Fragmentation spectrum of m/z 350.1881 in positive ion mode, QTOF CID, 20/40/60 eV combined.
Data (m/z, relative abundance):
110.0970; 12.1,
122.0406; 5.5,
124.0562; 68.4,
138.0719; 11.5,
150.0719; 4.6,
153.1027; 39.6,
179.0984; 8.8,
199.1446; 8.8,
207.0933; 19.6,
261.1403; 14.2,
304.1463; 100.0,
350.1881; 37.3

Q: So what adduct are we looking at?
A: [M+H]+
Q: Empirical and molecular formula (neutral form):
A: C18H24FN3O3
Q: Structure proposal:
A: CCOC(=O)NC1CCN(C2CCN(c3ccccc3F)C2=O)CC1
Q: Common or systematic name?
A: ethyl N-{1-[1-(2-fluorophenyl)-2-oxopyrrolidin-3-yl]piperidin-4-yl}carbamate
